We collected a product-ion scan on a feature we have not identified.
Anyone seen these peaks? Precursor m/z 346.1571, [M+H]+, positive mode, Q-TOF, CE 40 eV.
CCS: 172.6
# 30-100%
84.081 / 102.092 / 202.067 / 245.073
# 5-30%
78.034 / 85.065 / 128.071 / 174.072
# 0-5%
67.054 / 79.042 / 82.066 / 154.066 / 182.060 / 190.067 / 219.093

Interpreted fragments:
245.073 C13H10FN2O2+, 202.067 C12H9FNO+, 128.071 C6H10NO2+, 102.092 C5H12NO+, 84.081 C5H10N+
Loss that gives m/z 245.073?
C5H11NO
Molecular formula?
C18H20FN3O3
Functional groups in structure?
alcohol, urea, benzene ring, pyridine, pyrrolidine, aryl fluoride
Inferred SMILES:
O=C(NCc1ccc(Oc2cccnc2)c(F)c1)N1CCCC1CO
